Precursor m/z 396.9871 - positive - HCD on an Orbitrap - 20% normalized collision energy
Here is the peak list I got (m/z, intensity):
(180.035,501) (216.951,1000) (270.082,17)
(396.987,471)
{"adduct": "[M+H]+", "neutral_mass": "395.9793", "formula": "C15H13IN2OS", "fragments": "216.951 C7H6I+; 180.035 C8H8N2OS+", "name": "2-{[(3-IODOPHENYL)METHYL]SULFANYL}-5-METHOXY-1H-1,3-BENZODIAZOLE", "smiles": "c1cc(OC)cc2[nH]c(SCc3cccc(I)c3)nc12"}
